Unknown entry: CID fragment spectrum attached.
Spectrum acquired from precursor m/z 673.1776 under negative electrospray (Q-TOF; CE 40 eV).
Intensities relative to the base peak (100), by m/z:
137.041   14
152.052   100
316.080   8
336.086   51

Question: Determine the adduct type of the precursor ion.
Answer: [2M-H]-
Question: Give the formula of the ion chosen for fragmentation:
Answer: C34H27F6N2O6-
Question: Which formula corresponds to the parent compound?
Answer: C17H14F3NO3
Question: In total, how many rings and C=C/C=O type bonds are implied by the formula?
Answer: 10
Question: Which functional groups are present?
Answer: carboxylic acid, amide, benzene ring, aryl fluoride
Question: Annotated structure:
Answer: Cc1c(F)cccc1C(=O)NC(CC(=O)O)c1ccc(F)cc1F
